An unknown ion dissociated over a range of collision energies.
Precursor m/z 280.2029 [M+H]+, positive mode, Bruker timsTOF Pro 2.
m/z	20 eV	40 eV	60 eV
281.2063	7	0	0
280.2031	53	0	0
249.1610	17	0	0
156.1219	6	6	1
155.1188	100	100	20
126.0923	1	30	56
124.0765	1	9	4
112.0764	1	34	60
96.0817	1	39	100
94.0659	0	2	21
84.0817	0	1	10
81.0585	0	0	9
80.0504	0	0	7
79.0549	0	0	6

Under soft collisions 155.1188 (C8H15N2O+) leads; under hard collisions 96.0817 (C6H10N+) leads.
Neutral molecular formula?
C15H25N3O2
Molecular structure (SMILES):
C=CCN(CC=C)C(=O)CN1CCC(C(=O)NC)CC1
Can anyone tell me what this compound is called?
1-{[bis(prop-2-en-1-yl)carbamoyl]methyl}-N-methylpiperidine-4-carboxamide
